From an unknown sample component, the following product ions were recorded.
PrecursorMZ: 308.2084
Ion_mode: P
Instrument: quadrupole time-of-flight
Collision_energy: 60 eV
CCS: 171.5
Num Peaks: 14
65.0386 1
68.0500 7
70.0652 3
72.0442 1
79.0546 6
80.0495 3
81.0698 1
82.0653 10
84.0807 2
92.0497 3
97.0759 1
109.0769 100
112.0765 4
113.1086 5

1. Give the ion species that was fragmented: [M+H]+
2. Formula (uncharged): C15H25N5O2
3. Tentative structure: CC(=O)N1CCN(CCNC(=O)Cn2nc(C)cc2C)CC1
